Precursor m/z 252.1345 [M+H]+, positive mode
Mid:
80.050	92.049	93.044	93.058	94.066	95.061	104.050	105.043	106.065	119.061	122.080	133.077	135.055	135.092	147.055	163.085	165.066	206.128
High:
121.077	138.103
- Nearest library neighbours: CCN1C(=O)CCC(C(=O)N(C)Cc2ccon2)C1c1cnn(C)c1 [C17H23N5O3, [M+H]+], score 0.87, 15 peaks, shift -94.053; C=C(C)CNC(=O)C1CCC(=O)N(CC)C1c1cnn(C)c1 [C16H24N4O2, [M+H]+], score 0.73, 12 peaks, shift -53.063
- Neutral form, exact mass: 251.1270
- Provide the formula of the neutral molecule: C12H17N3O3
- Exercise: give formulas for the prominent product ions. 147.055 C8H7N2O+; 138.103 C7H12N3+; 121.077 C7H9N2+; 119.061 C7H7N2+; 94.066 C6H8N+
- Annotated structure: CCN1C(=O)CCC(C(=O)O)C1c1cnn(C)c1
- Which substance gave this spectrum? 1-ethyl-2-(1-methyl-1H-pyrazol-4-yl)-6-oxopiperidine-3-carboxylic acid
- Which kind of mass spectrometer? Bruker timsTOF Pro 2
- Which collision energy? 40 eV
- CCS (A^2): 155.9
